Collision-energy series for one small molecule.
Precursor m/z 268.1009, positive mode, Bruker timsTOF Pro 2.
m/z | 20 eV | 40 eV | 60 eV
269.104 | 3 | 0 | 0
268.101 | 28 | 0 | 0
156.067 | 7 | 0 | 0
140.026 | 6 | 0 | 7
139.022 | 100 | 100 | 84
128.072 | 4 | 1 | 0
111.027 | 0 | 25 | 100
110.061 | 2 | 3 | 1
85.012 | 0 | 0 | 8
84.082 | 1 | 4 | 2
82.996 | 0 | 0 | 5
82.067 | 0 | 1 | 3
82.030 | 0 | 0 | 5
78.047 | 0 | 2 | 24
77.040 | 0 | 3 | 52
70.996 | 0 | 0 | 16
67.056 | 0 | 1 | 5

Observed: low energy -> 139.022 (C7H7OS+) base peak; high energy -> 111.027 (C6H7S+) base peak.
Q: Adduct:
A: [M+H]+
Q: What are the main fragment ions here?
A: 139.022 C7H7OS+, 111.027 C6H7S+, 77.040 C6H5+
Q: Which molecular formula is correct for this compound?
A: C13H17NO3S
Q: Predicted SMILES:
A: Cc1cc(C(=O)N2CCC(C(=O)O)CC2)c(C)s1
Q: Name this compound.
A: 1-(2,5-dimethylthiophene-3-carbonyl)piperidine-4-carboxylic acid
